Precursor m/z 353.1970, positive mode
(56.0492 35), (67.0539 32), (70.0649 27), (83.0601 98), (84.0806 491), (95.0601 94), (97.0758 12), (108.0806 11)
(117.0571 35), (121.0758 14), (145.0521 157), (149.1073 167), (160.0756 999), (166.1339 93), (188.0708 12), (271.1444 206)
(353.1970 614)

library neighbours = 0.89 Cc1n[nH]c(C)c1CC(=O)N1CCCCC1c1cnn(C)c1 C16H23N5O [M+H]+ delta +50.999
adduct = [M+H]+
neutral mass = 352.1899
candidate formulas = C10H22F2N10O2 (+0.6 ppm), C20H24N4O2 (-0.6 ppm), C17H28ClF3N2 (+1.2 ppm), C15H25ClN8 (+1.9 ppm), C17H33FO2S2 (-2.5 ppm); 19 CHNOPSFCl formulas within 5 ppm
formula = C20H24N4O2
name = 2-(5-methoxy-1H-indol-3-yl)-1-[2-(1-methyl-1H-pyrazol-5-yl)piperidin-1-yl]ethan-1-one
smiles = COc1ccc2[nH]cc(CC(=O)N3CCCCC3c3ccnn3C)c2c1
instrument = Orbitrap ID-X
collision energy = merged NCE 15/20/30/60
